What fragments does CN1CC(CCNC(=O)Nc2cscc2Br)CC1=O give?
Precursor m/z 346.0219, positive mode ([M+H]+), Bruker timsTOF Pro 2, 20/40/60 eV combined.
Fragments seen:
strong (>30%): 169.0978 [C8H13N2O2+] 177.9330 [C4H5BrNS+] 99.0148 [C4H5NS+]
medium (5-30%): 346.0227 [C12H17BrN3O2S+] 126.0915 [C7H12NO+] 82.0663 [C5H8N+] 143.1188 [C7H15N2O+] 203.9123 [C5H3BrNOS+]
weak (<5%): 112.0763 [C6H10NO+] 124.0769 [C7H10NO+] 98.0596 [C5H8NO+]
Collision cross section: 165.1
